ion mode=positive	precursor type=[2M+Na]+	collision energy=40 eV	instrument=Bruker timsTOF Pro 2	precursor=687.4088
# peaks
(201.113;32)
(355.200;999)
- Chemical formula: C19H28N2O3
- Give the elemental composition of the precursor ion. C38H56N4NaO6+
